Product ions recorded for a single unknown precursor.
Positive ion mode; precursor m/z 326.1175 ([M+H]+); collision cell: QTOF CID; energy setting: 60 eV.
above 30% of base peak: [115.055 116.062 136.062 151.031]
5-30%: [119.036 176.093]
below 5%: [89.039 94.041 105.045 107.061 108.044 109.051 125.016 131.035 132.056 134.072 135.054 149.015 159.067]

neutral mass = 325.1094
precursor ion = C17H17ClN5+
fragments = 176.093 C8H10N5+; 159.067 C8H7N4+; 151.031 C9H8Cl+; 136.062 C5H6N5+; 135.054 C5H5N5+; 119.036 C5H3N4+; 116.062 C9H8+; 115.055 C9H7+
diagnostic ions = 136.062 = protonated adenine
formula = C17H16ClN5
rdbe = 12
groups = aniline nitrogen; benzene ring; imidazole; pyrimidine; aryl chloride
smiles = Clc1ccc2c(c1)CCC2Nc1ncnc2c1ncn2C1CC1
name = N-(5-chloro-2,3-dihydro-1H-inden-1-yl)-9-cyclopropyl-9H-purin-6-amine
